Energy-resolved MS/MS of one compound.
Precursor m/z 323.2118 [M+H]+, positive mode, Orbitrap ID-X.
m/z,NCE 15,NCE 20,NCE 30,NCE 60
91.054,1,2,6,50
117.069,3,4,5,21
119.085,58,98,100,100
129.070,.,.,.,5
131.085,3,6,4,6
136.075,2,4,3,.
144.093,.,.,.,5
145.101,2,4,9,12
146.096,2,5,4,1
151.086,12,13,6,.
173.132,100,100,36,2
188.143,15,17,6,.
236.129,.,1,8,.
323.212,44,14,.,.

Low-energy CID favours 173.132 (C13H17+), whereas high-energy CID favours 119.085 (C9H11+).
FRAGMENTS: 188.143 C13H18N+; 173.132 C13H17+; 145.101 C11H13+; 119.085 C9H11+; 117.069 C9H9+; 91.054 C7H7+
FORMULA: C21H26N2O
SMILES: CCc1ccc(CC(C)(C)C=NNC(=O)Cc2ccccc2)cc1
